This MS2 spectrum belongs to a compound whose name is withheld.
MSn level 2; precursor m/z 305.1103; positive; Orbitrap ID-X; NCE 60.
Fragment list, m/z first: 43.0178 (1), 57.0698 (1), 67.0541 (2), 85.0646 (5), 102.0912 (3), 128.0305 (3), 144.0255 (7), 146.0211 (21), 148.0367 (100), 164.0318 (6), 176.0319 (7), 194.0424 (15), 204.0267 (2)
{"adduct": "[M+H]+", "formula": "C13H15F3N2O3", "smiles": "O=C(Cn1cccc(C(F)(F)F)c1=O)NCC1CCCO1"}
